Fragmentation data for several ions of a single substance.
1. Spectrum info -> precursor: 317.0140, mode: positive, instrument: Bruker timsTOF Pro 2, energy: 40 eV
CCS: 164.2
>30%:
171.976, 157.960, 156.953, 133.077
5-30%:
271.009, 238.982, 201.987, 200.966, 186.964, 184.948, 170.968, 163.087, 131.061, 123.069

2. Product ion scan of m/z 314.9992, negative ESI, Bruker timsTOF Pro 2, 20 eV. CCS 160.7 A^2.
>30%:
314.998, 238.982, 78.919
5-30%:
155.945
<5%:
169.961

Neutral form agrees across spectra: 316.0067 from 317.0140 as [M+H]+, 316.0065 from 314.9992 as [M-H]-.
Q: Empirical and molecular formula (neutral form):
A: C11H13BrN2O4
Q: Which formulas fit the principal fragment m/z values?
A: from the [M+H]+ precursor, 271.009 C10H12BrN2O2+; 238.982 C9H8BrN2O+; 184.948 C6H4BrNO+; 157.960 C5H5BrN+; 156.953 C5H4BrN+
Q: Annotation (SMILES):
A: COCC(C)(NC(=O)c1ccncc1Br)C(=O)O
Q: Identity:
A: 2-[(3-bromopyridin-4-yl)formamido]-3-methoxy-2-methylpropanoic acid
